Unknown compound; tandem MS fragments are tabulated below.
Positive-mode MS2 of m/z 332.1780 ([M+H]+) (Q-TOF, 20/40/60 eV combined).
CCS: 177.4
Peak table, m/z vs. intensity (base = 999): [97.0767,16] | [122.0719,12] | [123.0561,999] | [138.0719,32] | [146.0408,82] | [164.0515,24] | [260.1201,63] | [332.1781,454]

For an [M+H]+ ion, the uncharged species has mass 332.1780 - 1.0073 = 331.1707 Da.
Exam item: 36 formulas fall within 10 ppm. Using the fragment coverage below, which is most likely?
C11H22FN9S +1.3 ppm, 93%
C10H21N9O4 -2.8 ppm, 97%
C18H25N3OS -3.4 ppm, 93%
C18H22FN3O2 +3.4 ppm, 100%
C13H25N5O3S +8.8 ppm, 98%
On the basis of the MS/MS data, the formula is C18H22FN3O2 (+3.4 ppm; 9 rings and double bonds).
What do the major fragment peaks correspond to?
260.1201 C14H15FN3O+, loss of C4H8O
146.0408 C9H5FN+, loss of C9H18N2O2
138.0719 C8H9FN+, loss of C10H14N2O2
Interpreted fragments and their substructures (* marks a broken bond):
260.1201 *C(CN(*)C(=O)c1cnn(C)c1C)c1cccc(F)c1
Final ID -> Cc1c(C(=O)N2CC(c3cccc(F)c3)OCC2(C)C)cnn1C | C18H22FN3O2
